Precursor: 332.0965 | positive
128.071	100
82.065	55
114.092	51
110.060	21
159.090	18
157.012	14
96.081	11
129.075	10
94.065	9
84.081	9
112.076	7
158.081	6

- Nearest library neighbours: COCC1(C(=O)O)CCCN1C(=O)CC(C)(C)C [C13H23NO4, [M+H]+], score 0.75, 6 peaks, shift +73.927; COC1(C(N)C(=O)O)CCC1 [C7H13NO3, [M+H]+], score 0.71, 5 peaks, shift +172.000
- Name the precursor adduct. [M+H]+
- Formulas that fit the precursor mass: C14H18FNO5S (+0.8 ppm), C13H16F2N3O3P (-1.5 ppm), C14H16ClF2N3O2 (-2.1 ppm), C9H13F4N5O4 (-3.5 ppm), C12H18ClN5O2S (+6.8 ppm); 62 CHNOPSFCl formulas within 10 ppm
- Give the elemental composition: C14H18FNO5S
- Fragmentation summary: 159.090 C7H13NO3+; 128.071 C6H10NO2+; 114.092 C6H12NO+; 110.060 C6H8NO+; 82.065 C5H8N+
- Which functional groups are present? carboxylic acid, sulfonamide, benzene ring, morpholine, aryl fluoride
- Which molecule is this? 4-(3-fluoro-4-methylbenzenesulfonyl)-6,6-dimethylmorpholine-3-carboxylic acid
- Proposed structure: c1c(S(=O)(=O)N2CC(C)(C)OCC2C(=O)O)ccc(C)c1F
- Instrument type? Bruker timsTOF Pro 2
- Which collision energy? 40 eV
- Collision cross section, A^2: 172.9
